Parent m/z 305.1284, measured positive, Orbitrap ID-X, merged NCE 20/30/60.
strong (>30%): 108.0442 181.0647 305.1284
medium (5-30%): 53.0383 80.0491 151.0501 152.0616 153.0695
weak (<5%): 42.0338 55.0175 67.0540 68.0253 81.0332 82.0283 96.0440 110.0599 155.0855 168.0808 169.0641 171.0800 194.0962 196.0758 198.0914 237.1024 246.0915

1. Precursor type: [M+H]+
2. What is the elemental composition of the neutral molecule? C19H16N2O2
3. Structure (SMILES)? CC(=NNC(=O)c1ccc(-c2ccccc2)cc1)c1ccco1
4. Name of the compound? N'-[1-(2-furyl)ethylidene][1,1'-biphenyl]-4-carbohydrazide
